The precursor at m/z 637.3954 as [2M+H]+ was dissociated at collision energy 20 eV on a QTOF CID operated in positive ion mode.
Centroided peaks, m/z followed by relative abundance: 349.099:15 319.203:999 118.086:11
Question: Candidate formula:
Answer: C18H26N2O3
Question: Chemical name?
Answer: (2S,4S)-4-hydroxy-2-(hydroxymethyl)-N-(3-phenylcyclohexyl)pyrrolidine-1-carboxamide
Question: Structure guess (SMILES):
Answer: O=C(NC1CCCC(c2ccccc2)C1)N1CC(O)CC1CO
